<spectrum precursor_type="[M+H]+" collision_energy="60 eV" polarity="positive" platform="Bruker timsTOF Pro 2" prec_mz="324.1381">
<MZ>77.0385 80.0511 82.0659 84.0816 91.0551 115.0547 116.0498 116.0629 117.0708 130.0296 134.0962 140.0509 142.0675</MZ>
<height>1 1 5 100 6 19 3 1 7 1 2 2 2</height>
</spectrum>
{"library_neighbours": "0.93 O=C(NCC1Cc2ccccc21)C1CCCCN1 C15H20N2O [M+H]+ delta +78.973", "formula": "C15H21N3O3S", "diagnostic_ions": "84.0816 = tetrahydropyridinium (piperidine type)", "groups": "sulfonamide, urea, benzene ring, piperidine", "smiles": "C=C(CNC(=O)N1CCCC(S(N)(=O)=O)C1)c1ccccc1"}
